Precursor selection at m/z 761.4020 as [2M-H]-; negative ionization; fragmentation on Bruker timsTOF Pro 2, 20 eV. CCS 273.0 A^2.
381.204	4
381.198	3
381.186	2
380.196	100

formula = C22H27N3O3
precursor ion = C44H53N6O6-
